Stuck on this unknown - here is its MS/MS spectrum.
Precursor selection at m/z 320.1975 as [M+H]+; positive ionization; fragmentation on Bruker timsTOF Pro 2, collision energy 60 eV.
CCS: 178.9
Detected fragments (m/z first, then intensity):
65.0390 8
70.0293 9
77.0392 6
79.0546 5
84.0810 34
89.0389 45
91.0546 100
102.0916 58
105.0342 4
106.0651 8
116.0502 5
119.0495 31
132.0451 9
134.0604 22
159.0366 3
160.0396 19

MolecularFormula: C17H25N3O3
Proposed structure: CC(C)NC(=O)c1cccc(CNC(=O)N2CCOC(C)C2)c1
